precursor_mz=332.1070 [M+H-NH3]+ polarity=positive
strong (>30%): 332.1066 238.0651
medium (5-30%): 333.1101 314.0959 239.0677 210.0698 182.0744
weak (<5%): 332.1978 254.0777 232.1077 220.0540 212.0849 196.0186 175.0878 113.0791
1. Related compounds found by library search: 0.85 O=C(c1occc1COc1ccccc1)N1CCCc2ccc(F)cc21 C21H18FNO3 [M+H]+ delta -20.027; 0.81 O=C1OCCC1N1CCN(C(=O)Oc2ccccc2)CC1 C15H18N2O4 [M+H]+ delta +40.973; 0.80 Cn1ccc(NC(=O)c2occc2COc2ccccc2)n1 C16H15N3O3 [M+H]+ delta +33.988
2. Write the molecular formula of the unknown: C16H20N4O3S
3. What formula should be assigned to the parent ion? C16H18N3O3S+
4. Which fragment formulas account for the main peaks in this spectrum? 314.0959 C16H16N3O2S+, 238.0651 C10H12N3O2S+, 210.0698 C9H12N3OS+, 182.0744 C8H12N3S+
5. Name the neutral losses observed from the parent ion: H2O (water) to 314.0959
6. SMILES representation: c1(C(N)=O)c(SC)nn(C)c1NC(=O)CCCOc1ccccc1
7. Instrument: Bruker timsTOF Pro 2
8. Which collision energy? 20 eV
9. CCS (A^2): 174.4
